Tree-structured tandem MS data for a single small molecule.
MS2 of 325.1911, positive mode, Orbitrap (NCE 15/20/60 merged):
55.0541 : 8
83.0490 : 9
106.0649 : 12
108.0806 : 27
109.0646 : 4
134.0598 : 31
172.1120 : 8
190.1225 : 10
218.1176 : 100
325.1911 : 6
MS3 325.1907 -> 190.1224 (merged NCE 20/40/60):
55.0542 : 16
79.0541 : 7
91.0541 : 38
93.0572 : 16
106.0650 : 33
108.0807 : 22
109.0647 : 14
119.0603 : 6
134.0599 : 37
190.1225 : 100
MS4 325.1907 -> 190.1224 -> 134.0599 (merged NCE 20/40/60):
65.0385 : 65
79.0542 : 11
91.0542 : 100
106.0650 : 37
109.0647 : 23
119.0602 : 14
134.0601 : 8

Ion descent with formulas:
C20H25N2O2+ -(C8H9NO)-> C12H16NO+ -(C4H8)-> C8H8NO+
Which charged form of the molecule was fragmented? [M+H]+. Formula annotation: C20H24N2O2. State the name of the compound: N,N'-bis(3-methylphenyl)hexanediamide. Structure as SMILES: Cc1cccc(NC(=O)CCCCC(=O)Nc2cccc(C)c2)c1.
